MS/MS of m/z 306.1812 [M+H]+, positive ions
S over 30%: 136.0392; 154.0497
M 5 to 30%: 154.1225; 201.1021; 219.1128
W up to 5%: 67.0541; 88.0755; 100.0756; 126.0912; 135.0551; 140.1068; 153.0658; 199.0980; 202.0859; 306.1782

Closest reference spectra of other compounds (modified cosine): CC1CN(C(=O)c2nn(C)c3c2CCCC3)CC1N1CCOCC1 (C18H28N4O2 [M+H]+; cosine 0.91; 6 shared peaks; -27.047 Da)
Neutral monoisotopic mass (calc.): 305.1739
Suggest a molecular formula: C16H23N3O3
Main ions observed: 219.1128 C12H15N2O2+, 201.1021 C12H13N2O+, 154.1225 C9H16NO+, 136.0392 C7H6NO2+, 135.0551 C7H7N2O+, 126.0912 C7H12NO+, 88.0755 C4H10NO+
Which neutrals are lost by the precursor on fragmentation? C4H9NO (morpholine) to 219.1128
Can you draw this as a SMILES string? Cn1cccc(C(=O)NCC2(N3CCOCC3)CCC2)c1=O
Instrument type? Orbitrap ID-X
Which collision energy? NCE 45
